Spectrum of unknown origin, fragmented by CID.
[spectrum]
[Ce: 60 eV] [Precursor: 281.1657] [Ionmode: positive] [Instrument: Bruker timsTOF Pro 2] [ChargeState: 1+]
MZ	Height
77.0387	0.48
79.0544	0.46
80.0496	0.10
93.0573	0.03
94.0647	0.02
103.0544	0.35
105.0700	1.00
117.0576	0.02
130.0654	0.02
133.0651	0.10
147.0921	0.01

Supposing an [M+H]+ ion, M works out to 281.1657 - 1.0073 = 280.1584 Da.
Mass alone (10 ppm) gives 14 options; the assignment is C18H20N2O, error +3.1 ppm, RDBE 10.
Fragment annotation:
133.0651 C9H9O+, loss of C9H12N2
105.0700 C8H9+, loss of C10H12N2O
103.0544 C8H7+, loss of C10H14N2O
80.0496 C5H6N+, loss of C13H15NO
77.0387 C6H5+, loss of C12H16N2O; phenyl
The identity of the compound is Cc1ccc(C)c(C(=O)N2CCCC2c2ccncc2)c1, formula C18H20N2O.
